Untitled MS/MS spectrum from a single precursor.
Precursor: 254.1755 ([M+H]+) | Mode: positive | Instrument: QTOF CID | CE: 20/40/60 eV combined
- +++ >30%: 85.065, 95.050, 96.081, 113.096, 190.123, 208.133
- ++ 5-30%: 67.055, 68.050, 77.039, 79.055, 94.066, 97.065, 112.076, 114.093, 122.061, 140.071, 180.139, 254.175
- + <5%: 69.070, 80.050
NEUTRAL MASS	253.1678
FRAGMENTS	208.133 C12H18NO2+; 96.081 C6H10N+; 95.050 C6H7O+
FORMULA	C14H23NO3
SMILES	CCOC1(C(=O)N2CC(O)C3(CC3)C2)CCCC1
